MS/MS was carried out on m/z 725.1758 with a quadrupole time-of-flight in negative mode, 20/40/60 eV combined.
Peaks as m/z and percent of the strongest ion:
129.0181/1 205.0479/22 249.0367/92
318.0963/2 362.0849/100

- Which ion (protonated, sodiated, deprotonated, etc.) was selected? [2M-H]-
- What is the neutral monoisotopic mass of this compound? 363.0918
- Can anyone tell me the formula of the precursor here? C36H29F4N2O10-
- Exercise: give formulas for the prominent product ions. 362.0849 C18H14F2NO5-
- Assign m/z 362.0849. C18H14F2NO5-
- State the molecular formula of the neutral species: C18H15F2NO5
- What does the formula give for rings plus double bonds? 11
- functional_groups: carboxylic acid, amide, benzene ring, morpholine, aryl fluoride
- Compound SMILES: OC(=O)C1COCCN1C(=O)c1ccc(Oc2ccc(F)c(F)c2)cc1
